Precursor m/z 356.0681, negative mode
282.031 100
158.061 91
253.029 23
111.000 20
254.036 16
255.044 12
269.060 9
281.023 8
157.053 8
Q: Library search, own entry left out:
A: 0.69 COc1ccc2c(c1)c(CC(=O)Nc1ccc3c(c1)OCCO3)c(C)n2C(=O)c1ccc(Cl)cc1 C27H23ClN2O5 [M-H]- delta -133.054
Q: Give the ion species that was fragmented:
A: [M-H]-
Q: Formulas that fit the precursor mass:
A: C11H13FN7O4P (+0.9 ppm), C17H18ClF2NOS (-3.3 ppm), C19H16ClNO4 (-3.9 ppm); 60 CHNOPSFCl formulas within 5 ppm
Q: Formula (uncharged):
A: C19H16ClNO4
Q: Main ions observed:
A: 282.031 C16H9ClNO2-; 158.061 C10H8NO-; 111.000 C6H4Cl-
Q: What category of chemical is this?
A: Benzoylindoles
Q: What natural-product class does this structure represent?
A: Alkaloids > Tryptophan alkaloids
Q: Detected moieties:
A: carboxylic acid, methoxy, benzene ring, indole, aryl chloride
Q: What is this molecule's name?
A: indomethacin
Q: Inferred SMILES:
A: COc1ccc2c(c1)c(CC(=O)O)c(C)n2C(=O)c1ccc(Cl)cc1
Q: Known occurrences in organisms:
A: Penicillium purpurogenum, Penicillium chrysogenum
Q: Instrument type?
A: Orbitrap ID-X
Q: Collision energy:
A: NCE 60%
